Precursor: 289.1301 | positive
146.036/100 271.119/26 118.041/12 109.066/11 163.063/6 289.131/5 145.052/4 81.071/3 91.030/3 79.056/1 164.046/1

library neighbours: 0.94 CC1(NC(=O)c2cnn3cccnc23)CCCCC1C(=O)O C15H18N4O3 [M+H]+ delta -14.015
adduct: [M+H]+
neutral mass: 288.1222
formula: C14H16N4O3
fragments: 271.119 C14H15N4O2+; 163.063 C7H7N4O+; 146.036 C7H4N3O+; 118.041 C6H4N3+; 109.066 C7H9O+
rdbe: 9
name: rac-(1R,2S)-2-{pyrazolo[1,5-a]pyrimidine-3-amido}cyclohexane-1-carboxylic acid
smiles: O=C(NC1CCCCC1C(=O)O)c1cnn2cccnc12
instrument: Bruker timsTOF Pro 2
collision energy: 20/40/60 eV combined
ccs: 162.5
